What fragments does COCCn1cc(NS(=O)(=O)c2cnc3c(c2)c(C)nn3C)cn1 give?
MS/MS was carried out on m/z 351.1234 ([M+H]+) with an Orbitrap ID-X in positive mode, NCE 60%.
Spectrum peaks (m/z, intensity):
mz:56.050 | relInt:4
mz:59.049 | relInt:100
mz:69.045 | relInt:8
mz:83.048 | relInt:5
mz:86.060 | relInt:14
mz:96.056 | relInt:18
mz:140.082 | relInt:8
mz:147.080 | relInt:12
